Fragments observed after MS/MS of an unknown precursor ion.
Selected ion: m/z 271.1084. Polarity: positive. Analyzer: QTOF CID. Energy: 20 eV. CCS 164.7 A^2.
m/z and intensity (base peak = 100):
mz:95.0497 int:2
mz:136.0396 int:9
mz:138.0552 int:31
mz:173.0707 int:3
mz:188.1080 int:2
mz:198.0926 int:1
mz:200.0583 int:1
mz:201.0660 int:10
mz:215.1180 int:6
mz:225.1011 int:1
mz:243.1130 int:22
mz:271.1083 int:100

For [M+H-CH3OH]+ the neutral molecule weighs 271.1084 + 31.0189 = 302.1273.
At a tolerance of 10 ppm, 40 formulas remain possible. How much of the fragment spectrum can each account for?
C9H18N8O2S 0.0 ppm, 88%
C16H18N2O4 +2.3 ppm, 99%
C10H19N6O3P +5.7 ppm, 97%
C9H15FN8O3 +7.4 ppm, 90%
The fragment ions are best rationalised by C16H18N2O4 (delta +2.3 ppm, RDBE 9).
The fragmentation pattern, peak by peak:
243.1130 C14H15N2O2+, loss of carbon monoxide (CO)
215.1180 C13H15N2O+, loss of C2O2
201.0660 C11H9N2O2+, loss of C4H6O
138.0552 C7H8NO2+, loss of C8H7NO
136.0396 C7H6NO2+, loss of C8H9NO
Here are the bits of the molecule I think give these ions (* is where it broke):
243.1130 *c1cc(NC(=O)c2ncoc2C(C)C)ccc1C
201.0660 *c1cc(NC(=O)c2ncoc2*)ccc1C
138.0552 *C(=O)c1ncoc1C(C)C
136.0396 *C(=O)c1ncoc1C(C)C
Matched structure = methyl 2-methyl-5-[5-(propan-2-yl)-1,3-oxazole-4-amido]benzoate, C16H18N2O4, COC(=O)c1cc(NC(=O)c2ncoc2C(C)C)ccc1C
